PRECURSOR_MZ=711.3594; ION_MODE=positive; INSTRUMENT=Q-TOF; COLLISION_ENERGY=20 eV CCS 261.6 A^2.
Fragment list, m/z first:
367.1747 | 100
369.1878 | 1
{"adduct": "[2M+Na]+", "neutral_mass": "344.1848", "formula": "C18H24N4O3"}
